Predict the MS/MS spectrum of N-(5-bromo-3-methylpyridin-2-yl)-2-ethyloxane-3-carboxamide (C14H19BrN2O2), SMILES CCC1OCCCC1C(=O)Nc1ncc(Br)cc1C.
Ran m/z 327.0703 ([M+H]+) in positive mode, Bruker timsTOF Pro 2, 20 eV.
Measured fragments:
**+++ (>30%)** 186.987 / 212.966 / 327.071
**++ (5-30%)** 113.096 / 141.091 / 309.060
**+ (<5%)** 95.085 / 227.018 / 251.019 / 269.029
Collision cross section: 166.3
